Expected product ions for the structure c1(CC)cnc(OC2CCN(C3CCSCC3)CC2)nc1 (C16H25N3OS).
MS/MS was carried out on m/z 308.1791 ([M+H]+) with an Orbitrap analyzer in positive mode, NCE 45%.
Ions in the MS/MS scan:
# S > 30 %
101.0416, 124.1117, 125.0706, 184.1155
# M 5–30 %
58.9946, 67.0539, 70.0647, 84.0804, 130.0682, 308.1801
# W ≤ 5 %
98.0960
